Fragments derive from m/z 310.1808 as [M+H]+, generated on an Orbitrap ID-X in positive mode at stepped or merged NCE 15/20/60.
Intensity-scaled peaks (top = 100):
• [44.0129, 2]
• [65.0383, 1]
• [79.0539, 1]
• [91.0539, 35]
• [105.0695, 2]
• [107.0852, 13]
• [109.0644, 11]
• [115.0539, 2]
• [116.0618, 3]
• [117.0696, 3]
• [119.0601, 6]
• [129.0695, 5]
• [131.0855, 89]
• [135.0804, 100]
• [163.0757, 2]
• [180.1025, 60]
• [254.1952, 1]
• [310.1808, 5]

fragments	180.1025 C10H14NO2+, 135.0804 C9H11O+, 131.0855 C10H11+, 107.0852 C8H11+, 91.0539 C7H7+
diagnostic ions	91.0539 = benzyl/tropylium
formula	C20H23NO2
smiles	Cc1cccc(OC(C)C(=O)NC2CCCc3ccccc32)c1
